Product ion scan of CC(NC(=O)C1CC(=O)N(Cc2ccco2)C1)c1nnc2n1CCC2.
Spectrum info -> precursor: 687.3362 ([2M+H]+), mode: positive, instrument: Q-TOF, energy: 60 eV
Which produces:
# ProductMz	norm. int.
344.1728	100
276.1461	53
153.1144	35
81.0343	25
110.0719	22
136.0873	20
247.1201	12
235.1193	5
CCS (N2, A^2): 245.4
